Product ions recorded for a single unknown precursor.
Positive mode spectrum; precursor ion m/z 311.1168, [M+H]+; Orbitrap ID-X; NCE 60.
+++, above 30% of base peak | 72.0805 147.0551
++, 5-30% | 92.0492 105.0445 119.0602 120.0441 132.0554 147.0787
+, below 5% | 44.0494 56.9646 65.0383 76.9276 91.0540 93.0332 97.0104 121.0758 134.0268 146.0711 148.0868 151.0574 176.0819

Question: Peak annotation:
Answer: 147.0787 C8H9N3+; 147.0551 C8H7N2O+; 72.0805 C4H10N+
Question: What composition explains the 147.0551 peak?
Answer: C8H7N2O+
Question: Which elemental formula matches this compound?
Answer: C13H18N4O3S
Question: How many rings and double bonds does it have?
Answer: 7
Question: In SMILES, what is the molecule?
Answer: O=S(=O)(NCCn1cc(-c2ccoc2)cn1)N1CCCC1
